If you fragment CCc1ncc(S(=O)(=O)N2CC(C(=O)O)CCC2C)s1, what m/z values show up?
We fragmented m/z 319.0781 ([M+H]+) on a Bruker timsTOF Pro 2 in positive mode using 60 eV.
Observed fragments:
Intense, 30-100%: 112.0218 [C5H6NS+]; 113.0297 [C5H7NS+] | Moderate, 5-30%: 99.0142 [C4H5NS+] | Faint, 0-5%: 82.0654 [C5H8N+]; 86.0065 [C3H4NS+]; 110.0602 [C6H8NO+]; 175.9835 [C5H6NO2S2+]
CCS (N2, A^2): 171.2
